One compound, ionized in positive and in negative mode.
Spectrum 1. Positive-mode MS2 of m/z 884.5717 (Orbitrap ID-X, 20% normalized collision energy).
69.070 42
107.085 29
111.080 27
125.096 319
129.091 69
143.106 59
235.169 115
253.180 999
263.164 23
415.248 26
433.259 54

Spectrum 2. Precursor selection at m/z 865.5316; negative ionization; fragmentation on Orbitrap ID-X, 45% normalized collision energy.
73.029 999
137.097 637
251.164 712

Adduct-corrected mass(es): 866.5379 from 884.5717 as [M+NH4]+, 866.5389 from 865.5316 as [M-H]-.
FORMULA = C47H78O14
FRAGMENTS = from the [M-H]- precursor, 251.164 C15H23O3-, 137.097 C9H13O-, 73.029 C3H5O2-
CLASS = Fatty Acyls / Fatty acids and conjugates
SMILES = COC1CCC(OC2CC(C3(C)CCC4(CC(O)C(C)C(C(C)C=C(C)C(=O)C(C)CC(C)C(=O)O)O4)O3)OC3(OC(C4OC(O)(CO)C(C)CC4C)CC3C)C2C)OC1C
